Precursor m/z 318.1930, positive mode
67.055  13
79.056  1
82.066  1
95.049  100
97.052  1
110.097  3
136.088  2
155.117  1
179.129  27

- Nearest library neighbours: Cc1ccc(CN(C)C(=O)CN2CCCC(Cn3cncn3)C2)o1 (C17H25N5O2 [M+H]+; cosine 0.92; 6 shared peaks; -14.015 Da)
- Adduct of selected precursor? [M+H]+
- Suggest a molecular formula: C16H23N5O2
- What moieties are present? amide; tertiary amine; piperidine; furan
- Tentative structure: CC(NC(=O)CN1CCCC(Cn2cncn2)C1)c1ccco1
- Instrument: Bruker timsTOF Pro 2
- Energy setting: 40 eV
- Collision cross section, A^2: 177.6
